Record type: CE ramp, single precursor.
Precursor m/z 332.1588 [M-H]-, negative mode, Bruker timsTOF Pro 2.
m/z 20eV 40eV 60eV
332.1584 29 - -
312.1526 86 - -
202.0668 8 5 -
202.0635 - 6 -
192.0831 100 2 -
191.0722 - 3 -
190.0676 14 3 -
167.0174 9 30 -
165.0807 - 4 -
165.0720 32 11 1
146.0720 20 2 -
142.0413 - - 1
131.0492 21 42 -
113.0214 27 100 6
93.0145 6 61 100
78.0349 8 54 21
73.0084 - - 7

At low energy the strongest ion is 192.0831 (C11H11FNO-), but at high energy 93.0145 (C6H2F-) outgrows it.
{"fragments": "312.1526 C18H19FN3O-; 192.0831 C11H11FNO-; 190.0676 C11H9FNO-; 146.0720 C8H8N3-; 113.0214 C6H3F2-; 93.0145 C6H2F-; 78.0349 C5H4N-", "formula": "C18H21F2N3O", "smiles": "CC(C)C(NC(=O)N(C)Cc1ccncc1)c1ccc(F)cc1F"}
